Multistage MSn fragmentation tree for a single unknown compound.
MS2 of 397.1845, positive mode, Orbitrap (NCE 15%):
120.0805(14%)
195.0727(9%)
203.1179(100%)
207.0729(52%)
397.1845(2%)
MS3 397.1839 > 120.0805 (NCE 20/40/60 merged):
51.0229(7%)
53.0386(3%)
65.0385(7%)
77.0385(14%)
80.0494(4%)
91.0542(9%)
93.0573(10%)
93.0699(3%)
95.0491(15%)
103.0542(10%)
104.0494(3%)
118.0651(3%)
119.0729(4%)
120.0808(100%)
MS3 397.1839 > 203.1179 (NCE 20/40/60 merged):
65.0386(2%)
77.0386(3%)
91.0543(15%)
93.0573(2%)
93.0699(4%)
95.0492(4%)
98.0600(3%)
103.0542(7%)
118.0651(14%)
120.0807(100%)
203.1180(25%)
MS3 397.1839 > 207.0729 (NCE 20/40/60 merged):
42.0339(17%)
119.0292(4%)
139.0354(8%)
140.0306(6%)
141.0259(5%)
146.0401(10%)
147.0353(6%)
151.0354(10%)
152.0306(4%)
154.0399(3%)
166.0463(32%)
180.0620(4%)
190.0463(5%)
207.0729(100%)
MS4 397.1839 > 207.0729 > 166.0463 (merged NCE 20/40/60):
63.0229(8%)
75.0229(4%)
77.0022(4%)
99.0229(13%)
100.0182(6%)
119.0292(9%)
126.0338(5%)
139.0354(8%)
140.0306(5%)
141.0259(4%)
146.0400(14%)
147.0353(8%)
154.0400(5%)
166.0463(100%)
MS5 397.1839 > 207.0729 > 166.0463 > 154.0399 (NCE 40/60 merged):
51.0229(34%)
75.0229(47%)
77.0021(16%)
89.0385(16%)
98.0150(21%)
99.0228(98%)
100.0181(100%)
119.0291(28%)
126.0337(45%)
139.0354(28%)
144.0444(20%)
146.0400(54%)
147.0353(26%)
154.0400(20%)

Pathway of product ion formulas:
C22H23F2N4O+ -(C14H13F2N3O)-> C8H10N+
C22H23F2N4O+ -(C10H8F2N2)-> C12H15N2O+
C22H23F2N4O+ -(C11H14N2O)-> C11H9F2N2+ -(C2H3N)-> C9H6F2N+
Selected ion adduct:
[M+H]+
What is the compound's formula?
C22H22F2N4O
Tentative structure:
Cn1cc(CNc2cccc(CN3CCCC3=O)c2)c(-c2cc(F)ccc2F)n1
Which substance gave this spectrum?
1-{[3-({[3-(2,5-difluorophenyl)-1-methyl-1H-pyrazol-4-yl]methyl}amino)phenyl]methyl}pyrrolidin-2-one
